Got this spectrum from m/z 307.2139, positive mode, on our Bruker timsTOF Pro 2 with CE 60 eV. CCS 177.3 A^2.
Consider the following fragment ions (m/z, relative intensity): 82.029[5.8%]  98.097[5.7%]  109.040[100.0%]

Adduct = [M+H]+
Neutral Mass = 306.2056
Formula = C16H26N4O2
Smiles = Cc1c(C(=O)N(CC(N)=O)C2CCCC2)cnn1C(C)(C)C
Name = 2-[1-(1-tert-butyl-5-methyl-1H-pyrazol-4-yl)-N-cyclopentylformamido]acetamide
